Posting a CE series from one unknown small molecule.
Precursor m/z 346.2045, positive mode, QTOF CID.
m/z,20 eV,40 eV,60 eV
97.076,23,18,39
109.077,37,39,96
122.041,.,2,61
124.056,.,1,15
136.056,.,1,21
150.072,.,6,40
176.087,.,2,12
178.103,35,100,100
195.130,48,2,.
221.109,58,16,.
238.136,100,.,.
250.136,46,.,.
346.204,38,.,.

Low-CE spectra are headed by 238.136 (C12H17FN3O+); high-CE spectra are headed by 178.103 (C11H13FN+).
1. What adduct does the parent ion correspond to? [M+H]+
2. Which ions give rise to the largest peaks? 250.136 C13H17FN3O+, 238.136 C12H17FN3O+, 221.109 C12H14FN2O+, 195.130 C11H16FN2+, 178.103 C11H13FN+, 176.087 C11H11FN+, 150.072 C9H9FN+, 136.056 C8H7FN+
3. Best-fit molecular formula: C18H24FN5O
4. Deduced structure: c1(N2CCCC(NC(=O)NCc3c(C)n[nH]c3C)C2)ccccc1F
5. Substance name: 3-[(3,5-dimethyl-1H-pyrazol-4-yl)methyl]-1-[1-(2-fluorophenyl)piperidin-3-yl]urea
